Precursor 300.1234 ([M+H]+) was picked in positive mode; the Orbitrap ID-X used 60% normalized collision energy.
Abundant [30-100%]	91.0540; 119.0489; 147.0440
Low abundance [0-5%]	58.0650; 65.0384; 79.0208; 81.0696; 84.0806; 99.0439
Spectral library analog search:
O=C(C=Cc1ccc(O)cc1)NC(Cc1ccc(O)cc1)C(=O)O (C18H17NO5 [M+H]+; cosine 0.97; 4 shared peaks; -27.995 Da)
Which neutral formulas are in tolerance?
C17H17NO4 (+1.2 ppm), C11H23Cl2N3O2 (-2.0 ppm), C18H13N5 (-3.2 ppm), C9H21N3O6S (+3.4 ppm); 14 CHNOPSFCl formulas within 5 ppm
Molecular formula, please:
C17H17NO4
Annotated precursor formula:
C17H18NO4+
Assigned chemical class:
Hydroxycinnamic acids and derivatives
SMILES:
N(CC(O)c1ccc(O)cc1)C(=O)C=Cc1ccc(O)cc1
Known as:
N-trans-p-Coumaroyloctopamine
Genus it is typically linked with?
Solanum
